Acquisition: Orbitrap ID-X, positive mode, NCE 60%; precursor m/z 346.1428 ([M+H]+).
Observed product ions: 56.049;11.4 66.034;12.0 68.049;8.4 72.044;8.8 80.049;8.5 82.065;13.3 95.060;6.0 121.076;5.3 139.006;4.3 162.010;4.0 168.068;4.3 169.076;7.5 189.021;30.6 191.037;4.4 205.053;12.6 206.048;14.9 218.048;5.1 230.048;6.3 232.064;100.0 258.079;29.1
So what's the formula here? C17H20ClN5O
Q: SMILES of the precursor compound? c1cccc(-c2ccc(N3CCN(CC(=O)NC)CC3)nn2)c1Cl
